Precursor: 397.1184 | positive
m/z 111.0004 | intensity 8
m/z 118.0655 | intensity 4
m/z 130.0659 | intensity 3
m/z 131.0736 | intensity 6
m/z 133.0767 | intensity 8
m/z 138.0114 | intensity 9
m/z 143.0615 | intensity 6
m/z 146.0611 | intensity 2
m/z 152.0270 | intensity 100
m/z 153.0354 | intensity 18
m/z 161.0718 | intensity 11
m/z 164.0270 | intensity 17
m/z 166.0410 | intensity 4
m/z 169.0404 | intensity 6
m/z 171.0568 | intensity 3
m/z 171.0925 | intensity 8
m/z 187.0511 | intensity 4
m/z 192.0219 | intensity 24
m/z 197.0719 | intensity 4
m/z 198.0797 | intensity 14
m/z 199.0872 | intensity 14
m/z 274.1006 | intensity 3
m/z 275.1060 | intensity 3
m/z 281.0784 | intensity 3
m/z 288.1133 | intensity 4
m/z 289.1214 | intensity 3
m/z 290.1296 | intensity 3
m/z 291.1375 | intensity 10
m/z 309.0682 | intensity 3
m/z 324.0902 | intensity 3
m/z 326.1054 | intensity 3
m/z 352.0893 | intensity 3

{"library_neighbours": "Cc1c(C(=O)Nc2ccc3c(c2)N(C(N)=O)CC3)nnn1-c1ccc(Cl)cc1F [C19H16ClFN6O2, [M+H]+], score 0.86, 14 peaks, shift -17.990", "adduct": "[M+H]+", "formula": "C19H17ClN6O2", "fragments": "291.1375 C16H15N6+; 161.0718 C9H9N2O+; 133.0767 C8H9N2+", "groups": "amide; urea; benzene ring; aryl chloride", "smiles": "Cc1c(C(=O)Nc2ccc3c(c2)N(C(N)=O)CC3)nnn1-c1ccccc1Cl", "instrument": "Bruker timsTOF Pro 2", "collision_energy": "40 eV", "ccs": "187.9"}
